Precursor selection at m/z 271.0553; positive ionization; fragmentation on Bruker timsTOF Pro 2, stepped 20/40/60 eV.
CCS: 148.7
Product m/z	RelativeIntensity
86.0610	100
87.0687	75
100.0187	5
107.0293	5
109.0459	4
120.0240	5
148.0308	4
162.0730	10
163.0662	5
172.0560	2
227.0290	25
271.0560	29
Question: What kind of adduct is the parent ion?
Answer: [M+H]+
Question: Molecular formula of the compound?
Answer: C11H11FN2O3S
Question: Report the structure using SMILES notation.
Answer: N#Cc1c(F)cccc1S(=O)(=O)N1CCOCC1
